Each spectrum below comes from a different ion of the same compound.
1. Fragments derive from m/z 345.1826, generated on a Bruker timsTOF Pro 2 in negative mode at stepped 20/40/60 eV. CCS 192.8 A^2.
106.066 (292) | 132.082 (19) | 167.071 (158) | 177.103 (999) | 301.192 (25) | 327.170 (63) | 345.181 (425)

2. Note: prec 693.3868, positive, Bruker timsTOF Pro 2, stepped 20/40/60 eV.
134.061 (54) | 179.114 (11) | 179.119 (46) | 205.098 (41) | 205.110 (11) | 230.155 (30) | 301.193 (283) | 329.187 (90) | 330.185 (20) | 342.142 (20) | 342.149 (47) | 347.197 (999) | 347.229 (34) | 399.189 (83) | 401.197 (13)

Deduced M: 346.1899 from 345.1826 as [M-H]-, 346.1898 from 693.3868 as [2M+H]+.
Which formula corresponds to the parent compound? C19H26N2O4
Top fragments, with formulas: from the [2M+H]+ precursor, 347.197 C19H27N2O4+; 329.187 C19H25N2O3+; 301.193 C18H25N2O2+; 179.119 C10H15N2O+; 134.061 C8H8NO+
Structure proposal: c1(C)cc(C(=O)NCC)ccc1NC(=O)CC1(C(=O)O)CCCCC1
